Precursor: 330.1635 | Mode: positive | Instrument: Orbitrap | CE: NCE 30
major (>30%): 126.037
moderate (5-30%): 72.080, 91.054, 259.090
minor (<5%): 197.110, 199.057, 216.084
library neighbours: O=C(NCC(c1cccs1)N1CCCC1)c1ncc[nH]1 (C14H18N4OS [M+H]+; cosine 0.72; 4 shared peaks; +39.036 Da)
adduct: [M+H]+
formula: C18H23N3OS
fragments: 259.090 C14H15N2OS+; 126.037 C6H8NS+; 91.054 C7H7+
smiles: N(Cc1ccccc1)C(=O)NCC(c1ccsc1)N1CCCC1
